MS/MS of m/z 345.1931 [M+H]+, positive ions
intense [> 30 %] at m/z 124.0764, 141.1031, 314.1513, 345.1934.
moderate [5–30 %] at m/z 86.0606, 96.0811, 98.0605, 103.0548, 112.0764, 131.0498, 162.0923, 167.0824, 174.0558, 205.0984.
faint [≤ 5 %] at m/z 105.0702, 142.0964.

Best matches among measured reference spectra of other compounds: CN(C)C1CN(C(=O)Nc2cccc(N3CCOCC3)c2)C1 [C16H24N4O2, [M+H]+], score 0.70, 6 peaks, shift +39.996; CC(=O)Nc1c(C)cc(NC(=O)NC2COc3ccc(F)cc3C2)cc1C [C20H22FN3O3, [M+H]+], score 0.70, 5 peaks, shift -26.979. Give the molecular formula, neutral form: C18H24N4O3. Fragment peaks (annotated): 314.1513 C17H20N3O3+; 205.0984 C11H13N2O2+; 167.0824 C8H11N2O2+; 162.0923 C10H12NO+; 141.1031 C7H13N2O+; 124.0764 C7H10NO+; 96.0811 C6H10N+; 86.0606 C4H8NO+. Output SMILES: CNC(=O)c1cccc(CCNC(=O)N2CC(N3CCCC3=O)C2)c1. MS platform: Bruker timsTOF Pro 2. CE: 20/40/60 eV combined. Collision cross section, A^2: 178.5.
